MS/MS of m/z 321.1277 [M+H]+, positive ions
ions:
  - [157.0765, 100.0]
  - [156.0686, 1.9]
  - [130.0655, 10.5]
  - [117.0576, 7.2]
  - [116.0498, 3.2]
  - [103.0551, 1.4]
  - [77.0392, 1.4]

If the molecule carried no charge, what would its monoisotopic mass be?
320.1195
Determine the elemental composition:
C16H20N2O3S
Which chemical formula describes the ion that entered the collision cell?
C16H21N2O3S+
Formula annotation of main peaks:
157.0765 C10H9N2+
2D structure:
O=S(=O)(CCC1CCCO1)Cc1ccn(-c2ccccc2)n1
Which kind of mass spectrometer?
Bruker timsTOF Pro 2
Collision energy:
40 eV
Collision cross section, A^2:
173.3
